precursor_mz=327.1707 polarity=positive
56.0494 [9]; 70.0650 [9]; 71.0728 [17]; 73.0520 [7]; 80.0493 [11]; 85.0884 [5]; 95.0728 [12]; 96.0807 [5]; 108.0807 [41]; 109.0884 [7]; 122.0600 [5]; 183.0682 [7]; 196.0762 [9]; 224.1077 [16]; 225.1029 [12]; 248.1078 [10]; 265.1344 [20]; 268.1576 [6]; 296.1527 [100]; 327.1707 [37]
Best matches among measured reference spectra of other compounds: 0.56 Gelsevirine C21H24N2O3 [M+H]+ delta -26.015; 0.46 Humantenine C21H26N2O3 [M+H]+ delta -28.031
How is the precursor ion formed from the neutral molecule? [M+H]+
From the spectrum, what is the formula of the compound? C19H22N2O3
Ion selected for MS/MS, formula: C19H23N2O3+
Fragment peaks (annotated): 296.1527 C18H20N2O2+, 265.1344 C17H17N2O+, 224.1077 C15H14NO+, 108.0807 C7H10N+, 71.0728 C4H9N+
What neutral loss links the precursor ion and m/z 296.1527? CH3O
Output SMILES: CCC1=NC2CC3(C(=O)N(OC)c4ccccc43)C3CC1C2CO3
Can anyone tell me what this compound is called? Humantenmine
Which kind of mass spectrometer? Orbitrap ID-X
Which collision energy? merged NCE 20/30/60
